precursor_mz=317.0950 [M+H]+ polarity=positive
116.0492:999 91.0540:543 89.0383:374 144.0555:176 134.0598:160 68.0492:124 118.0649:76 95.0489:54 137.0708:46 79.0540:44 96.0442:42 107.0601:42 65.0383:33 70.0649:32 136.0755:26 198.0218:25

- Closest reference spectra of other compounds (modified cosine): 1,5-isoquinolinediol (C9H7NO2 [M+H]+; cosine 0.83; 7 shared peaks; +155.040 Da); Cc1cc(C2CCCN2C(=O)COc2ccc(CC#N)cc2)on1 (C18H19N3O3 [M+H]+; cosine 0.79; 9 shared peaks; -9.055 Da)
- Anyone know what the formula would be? C16H16N2O3S
- Determine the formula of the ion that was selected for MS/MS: C16H17N2O3S+
- For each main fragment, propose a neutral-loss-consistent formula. 116.0492 C8H6N+; 91.0540 C7H7+; 89.0383 C7H5+
- Which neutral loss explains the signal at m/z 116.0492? C8H11NO3S
- Elucidated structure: Cc1cccc(S(=O)(=O)N2CC3C4C=CC(O4)C3C2)c1C#N
- Instrument: Orbitrap ID-X
- Energy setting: NCE 60%
